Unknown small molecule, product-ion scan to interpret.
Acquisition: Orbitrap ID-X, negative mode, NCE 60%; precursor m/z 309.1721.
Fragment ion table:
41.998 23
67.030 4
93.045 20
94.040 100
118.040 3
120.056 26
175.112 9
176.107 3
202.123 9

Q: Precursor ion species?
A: [M-H]-
Q: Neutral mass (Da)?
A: 310.1794
Q: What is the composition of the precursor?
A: C18H21N4O-
Q: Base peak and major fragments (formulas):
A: 202.123 C13H16NO-; 175.112 C12H15O-; 93.045 C5H5N2-; 67.030 C3H3N2-; 41.998 CNO-
Q: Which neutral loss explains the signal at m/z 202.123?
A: C5H5N3
Q: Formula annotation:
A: C18H22N4O
Q: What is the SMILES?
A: c1(NC2CN(C(=O)c3ccc(C(C)(C)C)cc3)C2)ccncn1
Q: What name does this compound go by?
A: N-[1-(4-tert-butylbenzoyl)azetidin-3-yl]pyrimidin-4-amine
